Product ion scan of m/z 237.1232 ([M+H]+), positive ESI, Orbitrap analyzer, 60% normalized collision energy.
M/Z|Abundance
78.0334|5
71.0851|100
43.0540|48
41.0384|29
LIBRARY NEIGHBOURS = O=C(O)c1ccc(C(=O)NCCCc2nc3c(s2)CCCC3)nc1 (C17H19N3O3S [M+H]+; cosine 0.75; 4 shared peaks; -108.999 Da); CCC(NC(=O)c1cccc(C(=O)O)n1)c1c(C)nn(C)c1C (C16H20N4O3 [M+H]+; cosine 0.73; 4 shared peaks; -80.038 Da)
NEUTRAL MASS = 236.1161
CANDIDATE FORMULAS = C10H18F2N2S (+0.2 ppm), C12H16N2O3 (-0.7 ppm), C7H17ClN6O (+2.9 ppm), C6H17N6O2P (+3.7 ppm)
FORMULA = C12H16N2O3
PRECURSOR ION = C12H17N2O3+
FRAGMENTS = 71.0851 C5H11+, 43.0540 C3H7+, 41.0384 C3H5+
GROUPS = carboxylic acid, amide, pyridine
SMILES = CC(C)(C)CNC(=O)c1ccc(C(=O)O)nc1
NAME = 5-[(2,2-dimethylpropyl)carbamoyl]pyridine-2-carboxylic acid
